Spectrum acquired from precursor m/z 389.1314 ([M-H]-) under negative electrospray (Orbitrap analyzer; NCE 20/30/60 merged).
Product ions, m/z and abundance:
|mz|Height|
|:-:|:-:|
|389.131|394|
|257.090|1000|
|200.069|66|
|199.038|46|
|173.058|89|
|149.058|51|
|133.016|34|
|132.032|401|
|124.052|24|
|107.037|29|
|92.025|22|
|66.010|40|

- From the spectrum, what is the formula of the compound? C15H18N8O5
- What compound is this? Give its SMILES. CNC(=O)c1cnn(-c2nc(N)c3ncn(C4OC(CO)C(O)C4O)c3n2)c1
- Chemical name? Regadenoson
